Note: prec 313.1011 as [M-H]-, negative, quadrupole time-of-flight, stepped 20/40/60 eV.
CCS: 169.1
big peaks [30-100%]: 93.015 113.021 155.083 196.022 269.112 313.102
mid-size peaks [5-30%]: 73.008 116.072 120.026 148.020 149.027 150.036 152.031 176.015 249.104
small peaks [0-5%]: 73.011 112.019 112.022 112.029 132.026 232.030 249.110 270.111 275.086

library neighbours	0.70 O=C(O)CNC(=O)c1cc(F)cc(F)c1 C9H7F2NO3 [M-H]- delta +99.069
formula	C14H16F2N2O4
rdbe	7
groups	carboxylic acid, amide, benzene ring, aryl fluoride
smiles	CC(C)N(CC(=O)O)C(=O)CNC(=O)c1ccc(F)cc1F
